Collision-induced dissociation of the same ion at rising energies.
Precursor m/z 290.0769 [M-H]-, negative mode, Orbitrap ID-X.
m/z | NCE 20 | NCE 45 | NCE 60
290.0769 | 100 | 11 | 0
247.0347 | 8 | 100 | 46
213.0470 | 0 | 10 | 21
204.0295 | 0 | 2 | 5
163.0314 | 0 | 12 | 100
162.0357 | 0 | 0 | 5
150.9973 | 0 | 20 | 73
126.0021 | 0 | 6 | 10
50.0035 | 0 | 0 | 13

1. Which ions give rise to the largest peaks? 247.0347 C12H8FN2OS-, 150.9973 C6H3N2OS-
2. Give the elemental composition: C14H14FN3OS
3. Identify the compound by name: 3-FLUORO-N-{5-METHYL-4H,5H,6H,7H-[1,3]THIAZOLO[5,4-C]PYRIDIN-2-YL}BENZAMIDE
4. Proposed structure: CN1CCc2nc(NC(=O)c3cccc(F)c3)sc2C1
